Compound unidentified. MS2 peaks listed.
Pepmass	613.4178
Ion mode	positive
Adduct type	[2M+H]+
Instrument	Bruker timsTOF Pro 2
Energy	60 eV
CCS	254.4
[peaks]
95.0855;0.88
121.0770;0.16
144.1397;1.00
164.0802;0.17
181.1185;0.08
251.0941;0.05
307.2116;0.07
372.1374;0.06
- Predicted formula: C16H26N4O2
- Anyone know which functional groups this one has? methoxy, urea, pyrazole
- What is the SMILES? COCC1CCC(NC(=O)NC2CCc3cn[nH]c3C2)CC1
- What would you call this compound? 1-[4-(methoxymethyl)cyclohexyl]-3-(4,5,6,7-tetrahydro-1H-indazol-6-yl)urea
